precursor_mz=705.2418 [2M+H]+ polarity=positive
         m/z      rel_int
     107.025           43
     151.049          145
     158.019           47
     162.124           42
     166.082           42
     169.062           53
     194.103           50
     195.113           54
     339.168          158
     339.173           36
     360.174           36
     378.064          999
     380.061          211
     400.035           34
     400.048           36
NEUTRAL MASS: 352.1169
FORMULA: C16H18F2N4OS
PRECURSOR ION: C32H37F4N8O2S2+
GROUPS: amide, aniline nitrogen, benzene ring, piperazine, thiazole, aryl fluoride
SMILES: CCNc1nc(C(=O)N2CCN(c3cc(F)ccc3F)CC2)cs1
INSTRUMENT: Bruker timsTOF Pro 2
COLLISION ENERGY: 20/40/60 eV combined
CCS: 243.2
